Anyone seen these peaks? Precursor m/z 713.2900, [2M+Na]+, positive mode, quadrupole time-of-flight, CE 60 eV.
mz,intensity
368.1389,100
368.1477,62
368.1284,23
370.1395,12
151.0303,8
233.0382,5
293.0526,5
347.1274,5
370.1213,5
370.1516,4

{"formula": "C18H23N3O2S", "rdbe": "9", "smiles": "c1(C)noc(CSc2ccc(C(=O)N3CCCC3C(C)C)cc2)n1"}
